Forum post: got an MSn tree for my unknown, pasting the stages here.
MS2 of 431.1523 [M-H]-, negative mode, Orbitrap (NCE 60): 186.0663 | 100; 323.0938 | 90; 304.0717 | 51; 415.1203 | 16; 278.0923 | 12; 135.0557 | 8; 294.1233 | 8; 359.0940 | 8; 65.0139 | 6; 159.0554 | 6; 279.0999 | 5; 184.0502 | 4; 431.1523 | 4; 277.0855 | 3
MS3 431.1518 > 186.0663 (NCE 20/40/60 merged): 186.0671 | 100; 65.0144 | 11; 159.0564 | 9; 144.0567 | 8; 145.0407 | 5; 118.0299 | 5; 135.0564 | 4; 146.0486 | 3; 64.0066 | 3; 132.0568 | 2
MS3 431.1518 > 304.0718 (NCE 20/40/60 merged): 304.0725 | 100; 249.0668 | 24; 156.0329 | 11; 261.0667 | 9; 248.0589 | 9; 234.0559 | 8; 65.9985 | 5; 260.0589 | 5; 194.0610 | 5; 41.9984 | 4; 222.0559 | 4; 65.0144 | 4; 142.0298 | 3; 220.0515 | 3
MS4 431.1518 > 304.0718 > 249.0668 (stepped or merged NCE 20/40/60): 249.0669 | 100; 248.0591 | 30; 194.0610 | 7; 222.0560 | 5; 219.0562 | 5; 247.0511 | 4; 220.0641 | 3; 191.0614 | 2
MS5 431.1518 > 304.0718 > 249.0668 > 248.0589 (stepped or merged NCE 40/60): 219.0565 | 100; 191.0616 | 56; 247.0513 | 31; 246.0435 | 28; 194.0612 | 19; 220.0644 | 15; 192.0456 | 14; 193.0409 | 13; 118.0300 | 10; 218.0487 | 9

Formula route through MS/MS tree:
C24H20FN4O3- -(C14H12FNO2)-> C10H8N3O-
C24H20FN4O3- -(C7H10FN)-> C17H10N3O3- -(C2HNO)-> C15H9N2O2- -(H)-> C15H8N2O2-
FORMULA	C24H21FN4O3
NAME	N-(4-FLUOROPHENYL)-9-(4-METHOXYPHENYL)-8-OXO-4H,5H,6H,7H,8H,9H-PYRAZOLO[3,2-B]QUINAZOLINE-3-CARBOXAMIDE
SMILES	COc1ccc(C2C3=C(CCCC3=O)Nc3c(C(=O)Nc4ccc(F)cc4)cnn32)cc1
